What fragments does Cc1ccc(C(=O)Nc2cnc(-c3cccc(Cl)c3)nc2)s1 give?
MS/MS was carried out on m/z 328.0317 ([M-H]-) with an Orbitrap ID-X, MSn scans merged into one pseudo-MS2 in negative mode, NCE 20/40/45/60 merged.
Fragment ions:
DOMINANT [over 30%] at m/z 97.011, 230.013, 328.031.
INTERMEDIATE [5 to 30%] at m/z 41.998, 115.030, 266.049.
MINOR [up to 5%] at m/z 56.980, 65.998, 96.004, 194.036.
